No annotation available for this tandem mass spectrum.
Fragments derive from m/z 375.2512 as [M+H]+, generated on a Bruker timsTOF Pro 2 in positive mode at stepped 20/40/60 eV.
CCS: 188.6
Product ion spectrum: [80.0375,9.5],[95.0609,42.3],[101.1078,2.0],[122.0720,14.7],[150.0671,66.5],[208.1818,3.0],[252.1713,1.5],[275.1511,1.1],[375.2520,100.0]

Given [M+H]+, one obtains M = 375.2512 - 1.0073 = 374.2439 Da.
We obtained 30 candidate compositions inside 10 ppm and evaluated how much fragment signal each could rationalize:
C16H31FN6O3 -0.7 ppm, 100%
C19H30N6O2 +2.4 ppm, 100%
C14H31ClN10 +4.7 ppm, 100%
Coverage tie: C19H30N6O2 and C14H31ClN10. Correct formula C19H30N6O2, mass error +2.4 ppm, RDBE 8.
Here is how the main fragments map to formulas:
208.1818 C12H22N3+, loss of C7H9N3O2
150.0671 C7H8N3O+, loss of C12H23N3O
122.0720 C6H8N3+, loss of C13H23N3O2
95.0609 C5H7N2+, loss of C14H24N4O2
80.0375 C4H4N2+, loss of C15H27N4O2
These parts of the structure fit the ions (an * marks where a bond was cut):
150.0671 *C(=O)c1cnc(N(C)C)cn1
122.0720 *c1cnc(N(C)C)cn1
80.0375 *c1cnc(*)cn1
Assigned: 2-{1-[5-(dimethylamino)pyrazine-2-carbonyl]piperidin-4-yl}-1-(4-methylpiperazin-1-yl)ethan-1-one / C19H30N6O2 / CN1CCN(C(=O)CC2CCN(C(=O)c3cnc(N(C)C)cn3)CC2)CC1
